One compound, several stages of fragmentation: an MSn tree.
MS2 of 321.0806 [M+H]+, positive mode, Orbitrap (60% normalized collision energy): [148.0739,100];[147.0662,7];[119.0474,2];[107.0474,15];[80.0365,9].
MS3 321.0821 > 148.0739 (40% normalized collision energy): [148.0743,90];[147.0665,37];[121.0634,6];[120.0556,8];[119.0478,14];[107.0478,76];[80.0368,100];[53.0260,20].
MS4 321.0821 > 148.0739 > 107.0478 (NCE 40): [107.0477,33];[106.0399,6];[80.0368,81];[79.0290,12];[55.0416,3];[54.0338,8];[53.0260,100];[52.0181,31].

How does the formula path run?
C14H14FN4O2S+ -(C7H6FO2S)-> C7H8N4+ -(C2H3N)-> C5H5N3+
Formula	C14H13FN4O2S
Name	4-FLUORO-3-METHYL-N-{2-METHYL-[1,2,4]TRIAZOLO[1,5-A]PYRIDIN-8-YL}BENZENE-1-SULFONAMIDE
Smiles	Cc1nc2c(NS(=O)(=O)c3ccc(F)c(C)c3)cccn2n1
